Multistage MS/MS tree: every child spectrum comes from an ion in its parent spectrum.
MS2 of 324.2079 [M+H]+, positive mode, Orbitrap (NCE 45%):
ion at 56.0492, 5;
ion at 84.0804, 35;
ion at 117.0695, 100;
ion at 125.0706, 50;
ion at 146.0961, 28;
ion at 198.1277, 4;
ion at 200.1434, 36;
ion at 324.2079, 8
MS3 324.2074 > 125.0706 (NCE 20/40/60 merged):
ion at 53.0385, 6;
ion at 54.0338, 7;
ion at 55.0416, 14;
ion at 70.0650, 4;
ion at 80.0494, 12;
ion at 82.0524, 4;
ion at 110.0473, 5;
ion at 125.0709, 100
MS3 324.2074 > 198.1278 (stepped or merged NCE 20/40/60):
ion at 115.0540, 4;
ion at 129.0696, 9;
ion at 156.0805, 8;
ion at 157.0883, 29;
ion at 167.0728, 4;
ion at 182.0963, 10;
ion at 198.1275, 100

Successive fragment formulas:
C20H26N3O+ -(C14H17N)-> C6H9N2O+
C20H26N3O+ -(C6H10N2O)-> C14H16N+
FORMULA	C20H25N3O
SMILES	CCc1cnc(OC2CCN(C3Cc4ccccc4C3)CC2)nc1
